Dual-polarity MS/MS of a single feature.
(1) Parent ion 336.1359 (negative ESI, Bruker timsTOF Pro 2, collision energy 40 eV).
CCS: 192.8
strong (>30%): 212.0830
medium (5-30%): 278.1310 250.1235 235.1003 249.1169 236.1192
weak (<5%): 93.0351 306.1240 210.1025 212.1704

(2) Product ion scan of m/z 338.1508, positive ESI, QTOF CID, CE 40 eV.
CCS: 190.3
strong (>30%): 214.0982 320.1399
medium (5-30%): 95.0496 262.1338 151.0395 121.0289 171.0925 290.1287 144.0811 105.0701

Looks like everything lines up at 337.1432 from 336.1359 as [M-H]-; 337.1435 from 338.1508 as [M+H]+ neutral.
formula: C19H19N3O3
fragments: from the [M-H]- precursor, 278.1310 C17H16N3O-, 236.1192 C15H14N3-, 212.0830 C12H10N3O-
smiles: Cc1cc(C)cc(-c2cc(NC(=O)c3occ4c3CCOC4)[nH]n2)c1
